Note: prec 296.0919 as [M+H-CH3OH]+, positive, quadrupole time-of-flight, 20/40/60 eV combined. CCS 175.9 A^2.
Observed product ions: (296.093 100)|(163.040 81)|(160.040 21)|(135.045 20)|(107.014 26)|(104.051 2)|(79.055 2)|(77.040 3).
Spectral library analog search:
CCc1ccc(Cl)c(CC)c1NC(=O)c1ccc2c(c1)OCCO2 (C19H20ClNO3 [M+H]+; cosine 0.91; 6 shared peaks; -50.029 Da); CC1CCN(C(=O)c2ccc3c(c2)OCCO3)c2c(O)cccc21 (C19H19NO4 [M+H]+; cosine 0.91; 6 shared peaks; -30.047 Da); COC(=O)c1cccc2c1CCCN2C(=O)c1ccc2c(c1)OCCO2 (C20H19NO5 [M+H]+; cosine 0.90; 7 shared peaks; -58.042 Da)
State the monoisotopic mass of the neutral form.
327.1107
Possible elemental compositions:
C18H17NO5 (+0.5 ppm), C11H14F5N5O (-3.1 ppm), C16H14FN5O2 (-7.1 ppm), C11H22NO8P (+7.7 ppm); 54 CHNOPSFCl formulas within 10 ppm
Formula:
C18H17NO5
Formula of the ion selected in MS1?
C17H14NO4+
Motif-indicating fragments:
77.040 = phenyl
Any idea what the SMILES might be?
C1COc2cc(C(=O)Nc3cccc(C)c3C(=O)OC)ccc2O1
